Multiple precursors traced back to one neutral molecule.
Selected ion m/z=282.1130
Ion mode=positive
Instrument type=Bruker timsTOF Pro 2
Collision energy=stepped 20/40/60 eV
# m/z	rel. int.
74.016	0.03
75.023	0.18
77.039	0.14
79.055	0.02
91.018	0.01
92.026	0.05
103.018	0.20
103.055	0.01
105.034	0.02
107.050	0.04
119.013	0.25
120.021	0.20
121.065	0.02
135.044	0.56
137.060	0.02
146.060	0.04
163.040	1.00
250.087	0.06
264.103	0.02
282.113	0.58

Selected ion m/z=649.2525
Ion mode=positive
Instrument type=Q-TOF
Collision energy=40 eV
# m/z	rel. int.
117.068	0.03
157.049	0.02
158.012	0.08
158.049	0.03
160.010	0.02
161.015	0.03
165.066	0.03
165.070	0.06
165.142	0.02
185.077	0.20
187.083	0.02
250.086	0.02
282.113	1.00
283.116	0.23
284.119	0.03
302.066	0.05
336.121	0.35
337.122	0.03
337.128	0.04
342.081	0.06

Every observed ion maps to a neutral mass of 313.1319 from 282.1130 as [M+H-CH3OH]+, 313.1316 from 649.2525 as [2M+Na]+.
1. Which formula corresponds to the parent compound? C18H19NO4
2. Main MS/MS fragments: from the [M+H-CH3OH]+ precursor, 163.040 C9H7O3+, 135.044 C8H7O2+, 120.021 C7H4O2+, 119.013 C7H3O2+, 103.018 C7H3O+
3. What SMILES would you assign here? C(=O)(OC)c1cccc(C(=O)Nc2cccc(C(C)OC)c2)c1
